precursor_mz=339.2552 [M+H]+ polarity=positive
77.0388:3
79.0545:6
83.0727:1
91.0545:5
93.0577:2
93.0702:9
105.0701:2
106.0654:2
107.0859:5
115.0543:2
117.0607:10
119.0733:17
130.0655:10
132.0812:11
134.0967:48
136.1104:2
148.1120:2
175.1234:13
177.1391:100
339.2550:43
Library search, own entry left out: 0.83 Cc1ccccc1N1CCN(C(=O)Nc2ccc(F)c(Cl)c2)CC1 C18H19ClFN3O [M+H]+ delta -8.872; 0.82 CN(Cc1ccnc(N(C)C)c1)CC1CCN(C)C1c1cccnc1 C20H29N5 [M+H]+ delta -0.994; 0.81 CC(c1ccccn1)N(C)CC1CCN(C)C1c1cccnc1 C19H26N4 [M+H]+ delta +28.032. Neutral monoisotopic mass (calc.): 338.2470. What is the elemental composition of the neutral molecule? C21H30N4. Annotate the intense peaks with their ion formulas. 177.1391 C11H17N2+, 175.1234 C11H15N2+, 134.0967 C9H12N+, 132.0812 C9H10N+, 119.0733 C8H9N+. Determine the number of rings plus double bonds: 9. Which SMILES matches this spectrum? CC(C)c1cccc(CN(C)CC2CCN(C)C2c2cccnc2)n1. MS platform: Bruker timsTOF Pro 2. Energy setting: 20/40/60 eV combined. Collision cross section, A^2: 182.2.
